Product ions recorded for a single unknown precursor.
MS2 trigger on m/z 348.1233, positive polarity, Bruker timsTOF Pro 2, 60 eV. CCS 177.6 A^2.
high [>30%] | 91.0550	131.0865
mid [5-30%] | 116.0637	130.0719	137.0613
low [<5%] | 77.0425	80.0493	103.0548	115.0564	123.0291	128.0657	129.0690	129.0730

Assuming [M+Na]+, what neutral mass results? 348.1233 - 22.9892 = 325.1341 Da.
formula_candidates=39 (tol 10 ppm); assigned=C16H23NO4S; error=-2.2 ppm; rdbe=6
Taking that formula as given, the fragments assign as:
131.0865 C10H11+, loss of C6H12NNaO4S
129.0690 C10H9+, loss of C6H14NNaO4S
116.0637 C9H8+, loss of C7H15NNaO4S
91.0550 C7H7+, loss of C9H16NNaO4S; benzyl/tropylium
Annotation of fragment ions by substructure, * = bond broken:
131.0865 *C1CCCc2ccccc21
129.0690 *C1CCCc2ccccc21
116.0637 *CCCc1ccccc1*
91.0550 *Cc1ccccc1*
The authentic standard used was methyl 2,2-dimethyl-3-[(1,2,3,4-tetrahydronaphthalen-1-yl)sulfamoyl]propanoate, C16H23NO4S, SMILES COC(=O)C(C)(C)CS(=O)(=O)NC1CCCc2ccccc21.
